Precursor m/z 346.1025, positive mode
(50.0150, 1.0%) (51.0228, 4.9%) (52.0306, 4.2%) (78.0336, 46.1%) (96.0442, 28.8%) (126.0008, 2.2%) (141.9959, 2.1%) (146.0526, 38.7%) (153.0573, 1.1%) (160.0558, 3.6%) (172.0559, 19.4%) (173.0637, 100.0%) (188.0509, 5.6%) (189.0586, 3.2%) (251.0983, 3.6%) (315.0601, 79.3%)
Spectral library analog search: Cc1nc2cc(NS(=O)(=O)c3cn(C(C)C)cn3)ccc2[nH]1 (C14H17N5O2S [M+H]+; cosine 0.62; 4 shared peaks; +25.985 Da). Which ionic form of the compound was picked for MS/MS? [M+H]+. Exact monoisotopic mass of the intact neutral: 345.0947. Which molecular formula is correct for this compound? C17H16FN3O2S. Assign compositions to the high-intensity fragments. 315.0601 C16H12FN2O2S+, 172.0559 C11H7FN+, 160.0558 C10H7FN+, 78.0336 C5H4N+. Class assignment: Pyrroles / Substituted pyrroles. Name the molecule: Vonoprazan. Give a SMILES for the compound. CNCc1cc(-c2ccccc2F)n(S(=O)(=O)c2cccnc2)c1. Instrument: Orbitrap ID-X. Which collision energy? stepped or merged NCE 15/20/60.
